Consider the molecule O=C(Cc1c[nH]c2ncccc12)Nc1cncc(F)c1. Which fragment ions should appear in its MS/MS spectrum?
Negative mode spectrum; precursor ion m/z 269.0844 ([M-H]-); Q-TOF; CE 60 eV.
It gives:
151.029 : 3, 131.059 : 4, 129.045 : 35 C8H5N2-, 117.046 : 4 C7H5N2-, 111.037 : 100 C5H4FN2-, 91.031 : 6, 91.029 : 4 C5H3N2-
